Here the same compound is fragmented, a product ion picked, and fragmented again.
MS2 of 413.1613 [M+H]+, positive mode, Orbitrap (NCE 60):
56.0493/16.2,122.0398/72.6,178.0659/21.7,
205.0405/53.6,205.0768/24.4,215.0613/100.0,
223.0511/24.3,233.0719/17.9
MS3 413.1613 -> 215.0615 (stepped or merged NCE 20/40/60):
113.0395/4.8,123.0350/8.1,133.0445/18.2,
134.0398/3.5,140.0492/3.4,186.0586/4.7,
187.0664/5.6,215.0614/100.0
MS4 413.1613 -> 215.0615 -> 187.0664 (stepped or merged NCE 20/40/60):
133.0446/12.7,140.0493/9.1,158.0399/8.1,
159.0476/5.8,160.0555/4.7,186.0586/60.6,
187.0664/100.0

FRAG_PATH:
C21H22FN4O4+ -(C9H14N2O3)-> C12H8FN2O+ -(CO)-> C11H8FN2+
formula: C21H21FN4O4
smiles: CCOc1cn(-c2ccc(F)cc2)nc1C(=O)N1CCN(C(=O)c2ccco2)CC1
